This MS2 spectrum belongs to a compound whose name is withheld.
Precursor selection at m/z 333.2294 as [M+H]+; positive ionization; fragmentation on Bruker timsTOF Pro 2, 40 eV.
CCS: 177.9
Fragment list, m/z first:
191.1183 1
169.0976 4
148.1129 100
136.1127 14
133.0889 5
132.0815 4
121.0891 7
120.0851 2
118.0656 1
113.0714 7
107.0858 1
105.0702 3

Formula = C18H28N4O2
Smiles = CN(C)c1cc(C)ccc1CNC(=O)NC1CCN(C(=O)CC)C1
